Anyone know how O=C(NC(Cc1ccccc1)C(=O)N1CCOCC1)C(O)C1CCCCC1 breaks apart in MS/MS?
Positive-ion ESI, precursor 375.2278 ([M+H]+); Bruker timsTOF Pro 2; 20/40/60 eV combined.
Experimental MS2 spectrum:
88.0759 (353, C4H10NO+), 93.0702 (21, C7H9+), 95.0858 (36, C7H11+), 103.0546 (92, C8H7+), 120.0812 (999, C8H10N+), 235.1447 (21, C13H19N2O2+), 260.1653 (267, C16H22NO2+), 288.1600 (126, C17H22NO3+)
Ion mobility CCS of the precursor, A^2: 193.2
